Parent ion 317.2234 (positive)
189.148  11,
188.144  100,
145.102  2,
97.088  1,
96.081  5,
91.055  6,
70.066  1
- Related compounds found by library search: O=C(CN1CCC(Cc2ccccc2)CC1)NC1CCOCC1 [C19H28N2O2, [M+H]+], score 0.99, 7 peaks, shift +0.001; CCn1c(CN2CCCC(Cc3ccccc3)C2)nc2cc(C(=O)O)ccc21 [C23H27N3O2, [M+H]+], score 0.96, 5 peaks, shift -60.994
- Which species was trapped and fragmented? [M+H]+
- Enter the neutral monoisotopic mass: 316.2151
- Provide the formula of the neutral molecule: C19H28N2O2
- What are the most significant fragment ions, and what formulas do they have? 188.144 C13H18N+, 96.081 C6H10N+, 91.055 C7H7+
- Rings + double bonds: 7
- Compound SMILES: O=C(CN1CCC(Cc2ccccc2)CC1)NCC1CCCO1
- Instrument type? Bruker timsTOF Pro 2
- Energy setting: 40 eV
- Collision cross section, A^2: 187.3
